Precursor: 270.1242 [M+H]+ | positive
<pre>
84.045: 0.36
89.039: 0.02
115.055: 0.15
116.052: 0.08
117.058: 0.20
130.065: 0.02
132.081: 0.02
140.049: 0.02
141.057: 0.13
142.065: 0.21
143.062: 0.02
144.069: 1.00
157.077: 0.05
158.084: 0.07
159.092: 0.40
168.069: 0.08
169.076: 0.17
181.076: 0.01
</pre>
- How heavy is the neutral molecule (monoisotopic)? 269.1164
- What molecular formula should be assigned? C15H15N3O2
- Double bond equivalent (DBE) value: 10
- Anyone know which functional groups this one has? amide; lactam; benzene ring; pyridine
- Annotated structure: Cc1cc(NC(=O)C2CCC(=O)N2)c2ncccc2c1
- Best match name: (2R)-N-(6-methylquinolin-8-yl)-5-oxopyrrolidine-2-carboxamide
- Which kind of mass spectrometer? Bruker timsTOF Pro 2
- Energy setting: 60 eV
- CCS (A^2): 163.0
